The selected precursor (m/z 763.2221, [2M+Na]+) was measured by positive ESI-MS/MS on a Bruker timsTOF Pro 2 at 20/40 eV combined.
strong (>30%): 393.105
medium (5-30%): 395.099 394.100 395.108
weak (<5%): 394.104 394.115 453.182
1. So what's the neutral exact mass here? 370.1151
2. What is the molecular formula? C20H19FN2O2S
